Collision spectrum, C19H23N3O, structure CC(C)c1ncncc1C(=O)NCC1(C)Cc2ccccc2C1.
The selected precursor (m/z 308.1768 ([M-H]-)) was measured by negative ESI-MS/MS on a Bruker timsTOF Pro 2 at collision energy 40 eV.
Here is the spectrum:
# m/z  int  annotation
79.030  7  C4H3N2-
93.047  100
105.045  2  C6H5N2-
119.061  4  C7H7N2-
121.077  28  C7H9N2-
308.177  2  C19H22N3O-
CCS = 181.2
